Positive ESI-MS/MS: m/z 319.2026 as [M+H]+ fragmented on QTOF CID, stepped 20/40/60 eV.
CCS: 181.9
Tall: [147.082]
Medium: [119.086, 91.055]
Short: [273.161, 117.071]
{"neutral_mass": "318.1943", "fragments": "147.082 C10H11O+; 119.086 C9H11+; 91.055 C7H7+", "formula": "C18H26N2O3", "smiles": "CCOC(=O)N1CCC(NC(=O)c2ccc(C(C)C)cc2)CC1", "name": "ethyl 4-[4-(propan-2-yl)benzamido]piperidine-1-carboxylate"}
